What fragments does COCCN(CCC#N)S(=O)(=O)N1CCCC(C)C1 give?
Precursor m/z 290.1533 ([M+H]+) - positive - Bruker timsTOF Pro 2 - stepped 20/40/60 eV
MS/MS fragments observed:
- > 30 %: 88.077 [C4H10NO+]	97.077 [C5H9N2+]	98.097 [C6H12N+]	162.059 [C6H12NO2S+]	258.128 [C11H20N3O2S+]	290.155 [C12H24N3O3S+]
- 5–30 %: 84.081 [C5H10N+]	127.087 [C6H11N2O+]	249.128 [C10H21N2O3S+]
- ≤ 5 %: 69.071 [C5H9+]	86.061 [C4H8NO+]	191.050 [C6H11N2O3S+]
